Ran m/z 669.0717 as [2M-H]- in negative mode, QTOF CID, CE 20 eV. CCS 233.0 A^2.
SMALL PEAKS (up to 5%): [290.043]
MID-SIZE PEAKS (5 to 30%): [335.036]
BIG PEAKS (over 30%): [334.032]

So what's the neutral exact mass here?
335.0394
Give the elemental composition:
C13H15ClFNO4S
Major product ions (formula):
334.032 C13H14ClFNO4S-, 290.043 C12H14ClFNO2S-
Predicted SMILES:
CC1CCC(C(=O)O)CN1S(=O)(=O)c1cccc(Cl)c1F
